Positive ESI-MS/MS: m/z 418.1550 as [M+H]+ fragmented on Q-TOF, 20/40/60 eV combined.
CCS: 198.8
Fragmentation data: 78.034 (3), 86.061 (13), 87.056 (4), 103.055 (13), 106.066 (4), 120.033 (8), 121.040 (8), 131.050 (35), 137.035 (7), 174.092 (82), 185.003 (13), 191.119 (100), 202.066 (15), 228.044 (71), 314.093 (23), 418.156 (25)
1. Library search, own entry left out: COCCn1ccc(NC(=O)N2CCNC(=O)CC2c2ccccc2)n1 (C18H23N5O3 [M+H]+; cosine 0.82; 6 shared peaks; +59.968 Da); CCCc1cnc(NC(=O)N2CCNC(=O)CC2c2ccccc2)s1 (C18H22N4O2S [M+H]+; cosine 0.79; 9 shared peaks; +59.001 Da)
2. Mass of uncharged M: 417.1471
3. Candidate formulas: C19H23N5O4S (+1.6 ppm), C14H30Cl2N5O3P (+3.3 ppm), C25H18F3N3 (+5.9 ppm); 157 CHNOPSFCl formulas within 10 ppm
4. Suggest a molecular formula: C19H23N5O4S
5. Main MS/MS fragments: 191.119 C11H15N2O+, 174.092 C11H12NO+, 131.050 C9H7O+, 103.055 C8H7+, 86.061 C4H8NO+
6. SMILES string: CN(C)S(=O)(=O)c1ccc(NC(=O)N2CCNC(=O)CC2c2ccccc2)nc1
7. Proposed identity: N-[5-(dimethylsulfamoyl)pyridin-2-yl]-5-oxo-7-phenyl-1,4-diazepane-1-carboxamide
